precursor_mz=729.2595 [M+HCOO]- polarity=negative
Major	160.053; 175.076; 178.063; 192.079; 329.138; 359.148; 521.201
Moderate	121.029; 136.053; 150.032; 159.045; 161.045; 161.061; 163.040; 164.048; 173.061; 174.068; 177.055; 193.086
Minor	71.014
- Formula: C32H44O16
- Class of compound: Lignans, neolignans and related compounds / Lignan glycosides
- Pathway, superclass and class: Shikimates and Phenylpropanoids > Lignans > Furanoid lignans
- Inferred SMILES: COc1cc(CC2COC(c3ccc(OC4OC(CO)C(O)C(O)C4O)c(OC)c3)C2CO)ccc1OC1OC(CO)C(O)C(O)C1O
- Compound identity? Clemastanin B
- Documented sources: Sedum sarmentosum
- Which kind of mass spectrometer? Orbitrap ID-X
- Which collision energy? merged NCE 15/20/60
